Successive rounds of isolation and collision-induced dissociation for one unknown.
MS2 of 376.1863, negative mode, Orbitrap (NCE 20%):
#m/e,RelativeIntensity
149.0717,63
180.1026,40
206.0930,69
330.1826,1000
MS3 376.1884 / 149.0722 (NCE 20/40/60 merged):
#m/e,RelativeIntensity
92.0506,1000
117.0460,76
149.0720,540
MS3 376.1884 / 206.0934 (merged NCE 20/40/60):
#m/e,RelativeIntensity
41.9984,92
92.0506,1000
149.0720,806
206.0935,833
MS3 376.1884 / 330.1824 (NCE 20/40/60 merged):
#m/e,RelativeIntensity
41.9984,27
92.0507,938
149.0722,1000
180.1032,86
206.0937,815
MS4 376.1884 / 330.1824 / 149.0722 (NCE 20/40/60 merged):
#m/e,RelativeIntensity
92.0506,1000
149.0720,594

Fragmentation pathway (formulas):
C19H26N3O5-, minus C11H17NO4 gives C8H9N2O-
C19H26N3O5-, minus C9H14O3 gives C10H12N3O2-
C19H26N3O5-, minus CH2O2 gives C18H24N3O3-, minus C10H15NO2 gives C8H9N2O-
{"adduct": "[M+HCOO]-", "formula": "C18H25N3O3", "smiles": "CNC(=O)c1ccc(NC(=O)CNC(=O)CCC2CCCC2)cc1"}
